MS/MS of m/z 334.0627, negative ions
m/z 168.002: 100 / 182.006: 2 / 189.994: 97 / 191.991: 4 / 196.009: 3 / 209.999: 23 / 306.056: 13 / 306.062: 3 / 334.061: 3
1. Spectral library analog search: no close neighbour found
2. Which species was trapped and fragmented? [M-H]-
3. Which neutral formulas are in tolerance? C13H11ClFN7O (+0.6 ppm), C13H10F5N3O2 (+2.0 ppm), C12H21Cl2F2NOS (+3.2 ppm), C19H8F3N3 (+8.8 ppm); 88 CHNOPSFCl formulas within 10 ppm
4. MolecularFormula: C13H11ClFN7O
5. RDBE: 11
6. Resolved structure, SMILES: Cn1ncnc1CNC(=O)c1cn(-c2cccc(Cl)c2F)nn1
7. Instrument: Bruker timsTOF Pro 2
8. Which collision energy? stepped 20/40/60 eV
9. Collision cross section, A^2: 175.7
